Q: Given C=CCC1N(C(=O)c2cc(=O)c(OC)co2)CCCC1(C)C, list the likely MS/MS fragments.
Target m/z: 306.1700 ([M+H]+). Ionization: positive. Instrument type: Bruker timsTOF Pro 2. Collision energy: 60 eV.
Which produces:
# high, 30-100%
127.040	112.113	112.016	84.081	77.039
# mid, 5-30%
96.081	95.086	79.054
CCS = 173.6
